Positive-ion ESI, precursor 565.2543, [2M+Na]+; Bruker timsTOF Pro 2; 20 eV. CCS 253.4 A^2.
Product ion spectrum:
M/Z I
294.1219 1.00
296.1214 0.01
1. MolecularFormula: C15H17N3O2
2. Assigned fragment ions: 294.1219 C15H17N3NaO2+
